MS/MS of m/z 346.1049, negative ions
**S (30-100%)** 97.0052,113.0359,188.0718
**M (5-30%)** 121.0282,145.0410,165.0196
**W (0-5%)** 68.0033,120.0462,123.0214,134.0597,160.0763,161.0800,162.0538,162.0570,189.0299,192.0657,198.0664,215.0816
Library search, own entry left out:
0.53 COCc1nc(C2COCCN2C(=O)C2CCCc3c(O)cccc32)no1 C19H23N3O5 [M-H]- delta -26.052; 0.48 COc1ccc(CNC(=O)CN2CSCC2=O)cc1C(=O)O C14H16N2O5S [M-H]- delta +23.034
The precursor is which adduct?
[M-H]-
What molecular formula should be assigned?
C16H17N3O6
Annotated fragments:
188.0718 C11H10NO2-, 123.0214 C5H3N2O2-, 121.0282 C7H5O2-, 113.0359 C4H5N2O2-, 97.0052 C3HN2O2-
Suggested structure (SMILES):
o1nc(C2COCCN2C(=O)c2cccc(C(=O)O)c2)nc1COC
MS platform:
Bruker timsTOF Pro 2
Collision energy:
40 eV
CCS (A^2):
177.4
